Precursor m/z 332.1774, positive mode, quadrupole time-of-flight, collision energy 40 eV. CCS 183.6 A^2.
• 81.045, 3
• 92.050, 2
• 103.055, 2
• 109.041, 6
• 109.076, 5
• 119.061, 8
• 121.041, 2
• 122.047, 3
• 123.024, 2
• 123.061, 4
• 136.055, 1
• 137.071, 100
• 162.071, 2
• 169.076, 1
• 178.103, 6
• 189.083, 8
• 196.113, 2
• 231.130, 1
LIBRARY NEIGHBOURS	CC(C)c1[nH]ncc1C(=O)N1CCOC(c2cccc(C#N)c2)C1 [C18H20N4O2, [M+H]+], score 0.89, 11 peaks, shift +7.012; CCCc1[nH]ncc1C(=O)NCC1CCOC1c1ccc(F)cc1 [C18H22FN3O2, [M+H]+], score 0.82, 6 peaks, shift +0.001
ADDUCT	[M+H]+
CANDIDATE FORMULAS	C12H28Cl2FN5 (-1.4 ppm), C18H22FN3O2 (+1.6 ppm), C8H26ClN9OS (+9.6 ppm); 34 CHNOPSFCl formulas within 10 ppm
FORMULA	C18H22FN3O2
FRAGMENTS	178.103 C11H13FN+; 137.071 C7H9N2O+; 123.061 C8H8F+; 122.047 C6H6N2O+; 119.061 C7H7N2+; 109.076 C6H9N2+
SMILES	O1C(C)CN(C(=O)c2cn[nH]c2C(C)C)CC1c1ccc(F)cc1
NAME	2-(4-fluorophenyl)-6-methyl-4-[5-(propan-2-yl)-1H-pyrazole-4-carbonyl]morpholine
